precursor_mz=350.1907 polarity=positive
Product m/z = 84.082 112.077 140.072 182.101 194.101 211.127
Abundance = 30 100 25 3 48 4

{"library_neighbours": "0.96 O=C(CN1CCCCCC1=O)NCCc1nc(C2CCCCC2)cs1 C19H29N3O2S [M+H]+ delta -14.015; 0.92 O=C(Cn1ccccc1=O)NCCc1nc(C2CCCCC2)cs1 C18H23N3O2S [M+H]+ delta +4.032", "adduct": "[M+H]+", "neutral_mass": "349.1824", "formula": "C18H27N3O2S", "precursor_ion": "C18H28N3O2S+", "fragments": "211.127 C11H19N2S+; 194.101 C11H16NS+; 140.072 C7H10NO2+; 112.077 C6H10NO+; 84.082 C5H10N+", "smiles": "N(CCc1nc(C2CCCCC2)cs1)C(=O)CN1CCCCC1=O", "name": "N-[2-(4-cyclohexyl-1,3-thiazol-2-yl)ethyl]-2-(2-oxopiperidin-1-yl)acetamide", "instrument": "Bruker timsTOF Pro 2", "collision_energy": "40 eV", "ccs": "182.3"}
